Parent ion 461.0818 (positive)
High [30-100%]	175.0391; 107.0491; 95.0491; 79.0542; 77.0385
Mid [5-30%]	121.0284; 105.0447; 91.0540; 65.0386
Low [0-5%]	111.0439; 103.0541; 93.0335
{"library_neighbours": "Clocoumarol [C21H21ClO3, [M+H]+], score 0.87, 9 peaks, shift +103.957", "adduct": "[M+H]+", "formula": "C21H14F6O5", "precursor_ion": "C21H15F6O5+", "diagnostic_ions": "91.0540 = benzyl/tropylium, 77.0385 = phenyl", "groups": "ester, benzene ring, trifluoromethyl", "smiles": "CC(OC(=O)c1ccc(Cc2c(O)c3ccccc3oc2=O)cc1)(C(F)(F)F)C(F)(F)F", "name": "Tecarfarin", "instrument": "Orbitrap ID-X, MSn scans merged into one pseudo-MS2", "collision_energy": "NCE 20/40/45/60 merged"}
